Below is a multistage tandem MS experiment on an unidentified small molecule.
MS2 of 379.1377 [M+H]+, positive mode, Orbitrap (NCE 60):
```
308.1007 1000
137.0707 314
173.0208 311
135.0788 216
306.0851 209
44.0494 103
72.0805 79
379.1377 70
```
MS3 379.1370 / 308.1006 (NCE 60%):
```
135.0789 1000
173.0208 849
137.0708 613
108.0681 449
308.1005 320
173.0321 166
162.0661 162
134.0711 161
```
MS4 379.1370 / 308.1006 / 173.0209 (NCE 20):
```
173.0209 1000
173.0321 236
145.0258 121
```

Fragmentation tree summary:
C18H18F3N4O2+, minus C3H5NO gives C15H13F3N3O+, minus C7H9N3 gives C8H4F3O+
Question: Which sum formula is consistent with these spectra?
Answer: C18H17F3N4O2
Question: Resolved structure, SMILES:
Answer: CCN1CCN(c2ccc(NC(=O)c3ccc(C(F)(F)F)cc3)cn2)C1=O
